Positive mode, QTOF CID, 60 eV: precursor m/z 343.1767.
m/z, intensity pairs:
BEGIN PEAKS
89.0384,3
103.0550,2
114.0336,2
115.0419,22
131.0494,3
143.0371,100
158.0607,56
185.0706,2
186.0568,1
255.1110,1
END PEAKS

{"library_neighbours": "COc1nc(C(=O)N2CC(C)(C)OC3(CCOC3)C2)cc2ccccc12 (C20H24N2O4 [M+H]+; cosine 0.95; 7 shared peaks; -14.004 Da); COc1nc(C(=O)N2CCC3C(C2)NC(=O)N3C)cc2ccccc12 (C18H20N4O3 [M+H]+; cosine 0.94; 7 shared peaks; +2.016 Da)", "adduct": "[M+H]+", "neutral_mass": "342.1692", "candidate_formulas": "C18H22N4O3 (+0.7 ppm), C14H27FO8 (+1.2 ppm), C15H23FN4O4 (-2.7 ppm), C14H26N6S2 (+9.9 ppm); 49 CHNOPSFCl formulas within 10 ppm", "formula": "C18H22N4O3", "precursor_ion": "C18H23N4O3+", "fragments": "158.0607 C10H8NO+; 115.0419 C8H5N+", "smiles": "COc1nc(C(=O)N2CCCN(CC(N)=O)CC2)cc2ccccc12", "name": "2-[4-(1-methoxyisoquinoline-3-carbonyl)-1,4-diazepan-1-yl]acetamide"}
